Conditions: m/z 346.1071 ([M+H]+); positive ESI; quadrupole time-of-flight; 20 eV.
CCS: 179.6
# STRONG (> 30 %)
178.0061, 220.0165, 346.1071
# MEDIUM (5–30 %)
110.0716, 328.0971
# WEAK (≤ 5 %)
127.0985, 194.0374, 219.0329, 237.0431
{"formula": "C16H16ClN5O2", "precursor_ion": "C16H17ClN5O2+", "fragments": "328.0971 C16H15ClN5O+; 220.0165 C11H7ClNO2+; 178.0061 C9H5ClNO+; 110.0716 C5H8N3+", "rdbe": "11", "groups": "amide, benzene ring, aryl chloride", "smiles": "CCc1nc(CNC(=O)c2c(-c3ccccc3Cl)noc2C)n[nH]1", "name": "3-(2-chlorophenyl)-N-[(5-ethyl-1H-1,2,4-triazol-3-yl)methyl]-5-methyl-1,2-oxazole-4-carboxamide"}
